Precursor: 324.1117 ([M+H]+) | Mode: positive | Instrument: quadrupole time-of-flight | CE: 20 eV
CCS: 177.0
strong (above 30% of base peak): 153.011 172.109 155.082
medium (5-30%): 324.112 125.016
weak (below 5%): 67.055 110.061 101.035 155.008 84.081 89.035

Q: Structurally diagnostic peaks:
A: 125.016 = chlorobenzyl
Q: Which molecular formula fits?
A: C15H18ClN3O3
Q: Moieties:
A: amide, primary amine, benzene ring, aryl chloride
Q: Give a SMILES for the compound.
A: NC1CC(CNC(=O)C(=O)NC2COc3ccc(Cl)cc32)C1
